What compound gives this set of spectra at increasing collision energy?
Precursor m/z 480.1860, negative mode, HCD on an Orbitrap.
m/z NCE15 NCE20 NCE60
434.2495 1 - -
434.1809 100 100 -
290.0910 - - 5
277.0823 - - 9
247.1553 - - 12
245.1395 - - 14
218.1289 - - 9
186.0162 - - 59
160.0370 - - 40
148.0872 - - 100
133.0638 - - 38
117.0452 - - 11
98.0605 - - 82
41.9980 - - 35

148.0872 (C8H10N3-) becomes the base peak at high energy, while 434.1809 (C21H23F3N5O2-) holds that role at low energy.
Ionization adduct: [M+HCOO]-. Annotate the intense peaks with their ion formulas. 434.1809 C21H23F3N5O2-; 247.1553 C13H19N4O-; 245.1395 C13H17N4O-; 148.0872 C8H10N3-; 133.0638 C7H7N3-; 117.0452 C7H5N2-; 98.0605 C5H8NO-; 41.9980 CNO-. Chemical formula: C21H24F3N5O2. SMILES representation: Cn1c(CNC(=O)C2CCC2)nc2c1CN(C(=O)Nc1ccc(C(F)(F)F)cc1)CC2.
